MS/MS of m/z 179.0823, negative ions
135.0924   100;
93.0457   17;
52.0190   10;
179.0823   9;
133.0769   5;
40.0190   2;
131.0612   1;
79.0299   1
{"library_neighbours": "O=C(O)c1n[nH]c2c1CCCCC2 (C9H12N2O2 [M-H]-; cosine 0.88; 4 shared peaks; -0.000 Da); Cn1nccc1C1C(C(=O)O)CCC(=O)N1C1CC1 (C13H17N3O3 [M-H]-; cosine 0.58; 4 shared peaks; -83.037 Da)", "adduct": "[M-H]-", "formula": "C9H12N2O2", "precursor_ion": "C9H11N2O2-", "fragments": "135.0924 C8H11N2-; 133.0769 C8H9N2-; 93.0457 C5H5N2-", "smiles": "CC1CCc2[nH]nc(C(=O)O)c2C1", "instrument": "Orbitrap ID-X, MSn scans merged into one pseudo-MS2", "collision_energy": "stepped or merged NCE 20/30/40/60"}
